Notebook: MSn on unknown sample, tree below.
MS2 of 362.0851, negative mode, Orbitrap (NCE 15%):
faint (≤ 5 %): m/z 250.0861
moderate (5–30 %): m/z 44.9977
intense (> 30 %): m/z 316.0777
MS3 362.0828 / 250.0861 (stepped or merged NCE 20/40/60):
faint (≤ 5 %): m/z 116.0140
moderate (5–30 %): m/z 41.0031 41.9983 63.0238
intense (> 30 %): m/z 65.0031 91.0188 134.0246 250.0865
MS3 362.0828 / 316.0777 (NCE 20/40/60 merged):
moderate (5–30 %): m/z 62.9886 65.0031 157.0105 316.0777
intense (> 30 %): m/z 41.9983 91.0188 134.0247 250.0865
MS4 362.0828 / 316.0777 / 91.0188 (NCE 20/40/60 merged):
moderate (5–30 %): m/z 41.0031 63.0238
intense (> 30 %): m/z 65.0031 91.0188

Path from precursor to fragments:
C18H14F2NO5-, minus C2H2F2O3 gives C16H12NO2-
C18H14F2NO5-, minus CH2O2 gives C17H12F2NO3-, minus C11H9F2NO2 gives C6H3O-
{"adduct": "[M+HCOO]-", "formula": "C17H13F2NO3", "smiles": "O=C(NC1Cc2ccccc2C1)c1ccc2c(c1)OC(F)(F)O2"}
